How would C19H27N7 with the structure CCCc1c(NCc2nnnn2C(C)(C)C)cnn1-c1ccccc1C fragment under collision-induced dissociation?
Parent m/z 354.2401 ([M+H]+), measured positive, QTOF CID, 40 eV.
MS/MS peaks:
m/z                relative abundance
-------------------------------------
228.1502           1000
198.1032           241
213.1264           201
184.0875           173
160.1125           147
211.1230           105
Ion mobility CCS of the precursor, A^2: 190.5
